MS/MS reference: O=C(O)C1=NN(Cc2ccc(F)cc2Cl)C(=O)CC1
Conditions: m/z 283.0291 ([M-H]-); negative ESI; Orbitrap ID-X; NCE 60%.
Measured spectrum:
138.0354 100
61.9879 77
41.9981 48 CNO-
52.0188 28 C3H2N-
128.9907 23 C6H3ClF-
120.0250 15 C7H3FN-
